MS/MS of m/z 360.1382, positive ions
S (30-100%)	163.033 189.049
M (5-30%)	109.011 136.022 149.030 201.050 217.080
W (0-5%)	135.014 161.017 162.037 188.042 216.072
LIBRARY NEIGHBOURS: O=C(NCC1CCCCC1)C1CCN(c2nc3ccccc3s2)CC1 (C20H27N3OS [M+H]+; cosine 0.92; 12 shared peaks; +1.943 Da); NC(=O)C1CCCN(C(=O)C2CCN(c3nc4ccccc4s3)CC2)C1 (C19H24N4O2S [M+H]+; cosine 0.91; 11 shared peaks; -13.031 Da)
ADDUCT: [M+H]+
FORMULA: C18H21N3O3S
NAME: 1-[1-(1,3-benzothiazol-2-yl)piperidine-4-carbonyl]pyrrolidine-2-carboxylic acid
SMILES: N1(C(=O)C2CCN(c3nc4ccccc4s3)CC2)CCCC1C(=O)O
INSTRUMENT: Bruker timsTOF Pro 2
COLLISION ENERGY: 60 eV
CCS: 175.1
